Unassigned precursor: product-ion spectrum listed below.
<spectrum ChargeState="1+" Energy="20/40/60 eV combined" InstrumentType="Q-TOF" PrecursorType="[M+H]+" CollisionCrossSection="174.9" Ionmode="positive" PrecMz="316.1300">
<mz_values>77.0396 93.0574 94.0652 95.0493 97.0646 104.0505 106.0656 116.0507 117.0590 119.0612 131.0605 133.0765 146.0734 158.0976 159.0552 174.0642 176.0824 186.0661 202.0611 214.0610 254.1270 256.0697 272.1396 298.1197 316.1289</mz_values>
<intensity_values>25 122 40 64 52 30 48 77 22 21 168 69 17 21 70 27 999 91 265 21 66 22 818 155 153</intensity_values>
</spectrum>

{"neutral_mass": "315.1219", "precursor_ion": "C16H18N3O4+", "fragments": "298.1197 C16H16N3O3+, 272.1396 C15H18N3O2+, 202.0611 C10H8N3O2+, 176.0824 C9H10N3O+, 131.0605 C8H7N2+", "neutral_losses": "H2O (water) to 298.1197; CO2 (carbon dioxide) to 272.1396", "formula": "C16H17N3O4", "rdbe": "10", "groups": "carboxylic acid; amide; benzene ring; imidazole", "smiles": "CC1(C)CC1(C(=O)O)C(=O)Nc1cccc(-n2cc[nH]c2=O)c1"}
